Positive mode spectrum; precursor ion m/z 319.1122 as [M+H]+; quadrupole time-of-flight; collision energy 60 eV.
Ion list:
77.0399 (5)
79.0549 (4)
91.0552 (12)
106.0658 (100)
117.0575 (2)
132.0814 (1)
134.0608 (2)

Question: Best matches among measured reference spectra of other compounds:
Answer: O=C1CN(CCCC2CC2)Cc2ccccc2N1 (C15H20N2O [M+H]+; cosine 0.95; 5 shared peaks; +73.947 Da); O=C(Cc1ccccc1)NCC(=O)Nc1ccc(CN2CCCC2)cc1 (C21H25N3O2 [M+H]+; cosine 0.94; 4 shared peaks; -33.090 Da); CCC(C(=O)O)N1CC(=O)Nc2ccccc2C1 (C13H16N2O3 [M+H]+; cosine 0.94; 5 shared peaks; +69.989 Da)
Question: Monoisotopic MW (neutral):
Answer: 318.1038
Question: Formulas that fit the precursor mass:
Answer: C16H16ClFN4 (+0.5 ppm), C16H18N2O3S (+3.5 ppm), C17H19O4P (+8.9 ppm); 65 CHNOPSFCl formulas within 10 ppm
Question: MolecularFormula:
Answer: C16H18N2O3S
Question: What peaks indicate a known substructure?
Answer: 91.0552 = benzyl/tropylium; 77.0399 = phenyl
Question: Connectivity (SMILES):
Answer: CC(N)C(=O)Nc1ccccc1CS(=O)(=O)c1ccccc1
